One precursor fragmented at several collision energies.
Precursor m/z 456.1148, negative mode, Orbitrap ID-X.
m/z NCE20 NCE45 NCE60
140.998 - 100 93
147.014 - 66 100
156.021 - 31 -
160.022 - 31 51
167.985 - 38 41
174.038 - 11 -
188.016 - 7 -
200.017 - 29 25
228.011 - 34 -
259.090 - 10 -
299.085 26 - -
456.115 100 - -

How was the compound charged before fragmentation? [M-H]-
MS2 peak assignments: 200.017 C11H6NOS-; 174.038 C10H8NS-
What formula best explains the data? C23H24ClN3O3S
What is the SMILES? Clc1ccc(OC)c(NC(=O)CSc2cn(CC(=O)N3CCCC3)c3ccccc23)c1
